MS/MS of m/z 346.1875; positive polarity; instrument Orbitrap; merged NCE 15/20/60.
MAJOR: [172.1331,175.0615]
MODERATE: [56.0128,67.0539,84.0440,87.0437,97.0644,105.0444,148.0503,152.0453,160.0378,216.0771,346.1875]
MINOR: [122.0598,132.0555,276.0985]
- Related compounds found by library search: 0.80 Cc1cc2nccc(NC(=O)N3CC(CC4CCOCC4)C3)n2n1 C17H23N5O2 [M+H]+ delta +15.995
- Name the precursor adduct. [M+H]+
- Which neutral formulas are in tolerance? C17H23N5O3 (+0.4 ppm), C15H25F2N5S (+1.0 ppm), C17H31NO2S2 (+1.7 ppm), C11H29Cl2N7O (-2.4 ppm); 20 CHNOPSFCl formulas within 5 ppm
- Elemental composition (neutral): C17H23N5O3
- Assign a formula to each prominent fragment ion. 175.0615 C8H7N4O+; 172.1331 C9H18NO2+; 160.0378 C7H4N4O+; 97.0644 C6H9O+; 84.0440 C4H6NO+
- Anyone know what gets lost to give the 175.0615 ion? C9H17NO2
- SMILES: Cc1cc2nccc(NC(=O)N3CC(C)OC4(CCOCC4)C3)n2n1
